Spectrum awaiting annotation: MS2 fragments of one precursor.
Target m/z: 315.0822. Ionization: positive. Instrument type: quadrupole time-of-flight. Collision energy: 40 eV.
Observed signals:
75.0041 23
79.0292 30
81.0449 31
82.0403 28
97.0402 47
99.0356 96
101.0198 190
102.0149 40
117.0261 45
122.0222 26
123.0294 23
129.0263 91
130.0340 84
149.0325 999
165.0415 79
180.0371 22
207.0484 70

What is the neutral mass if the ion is [M+H]+? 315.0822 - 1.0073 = 314.0749 Da.
Of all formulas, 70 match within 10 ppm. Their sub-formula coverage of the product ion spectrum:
C12H13F2N4O2P +1.6 ppm, 100%
C11H9F3N6O2 +3.2 ppm, 100%
C11H12F2N6OS -3.9 ppm, 100%
Coverage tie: C11H9F3N6O2 and C12H13F2N4O2P. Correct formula C11H9F3N6O2, mass error +3.2 ppm, RDBE 9.
Proposed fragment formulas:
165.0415 C6H5N4O2+, loss of C5H5F3N2
149.0325 C5H4F3N2+, loss of C6H6N4O2
129.0263 C5H3F2N2+, loss of C6H7FN4O2
117.0261 C4H3F2N2+, loss of C7H7FN4O2
102.0149 C4H2F2N+, loss of C7H8FN5O2
99.0356 C4H4FN2+, loss of C7H6F2N4O2
97.0402 C4H5N2O+, loss of C7H5F3N4O
Pieces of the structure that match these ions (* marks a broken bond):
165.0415 *c1nc(Cc2noc(C)n2)no1
149.0325 *Cn1ccc(C(F)(F)F)n1
97.0402 *Cc1noc(C)n1
Thus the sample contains 5-methyl-3-[(5-{[3-(trifluoromethyl)-1H-pyrazol-1-yl]methyl}-1,2,4-oxadiazol-3-yl)methyl]-1,2,4-oxadiazole (C11H9F3N6O2), drawn as Cc1nc(Cc2noc(Cn3ccc(C(F)(F)F)n3)n2)no1.
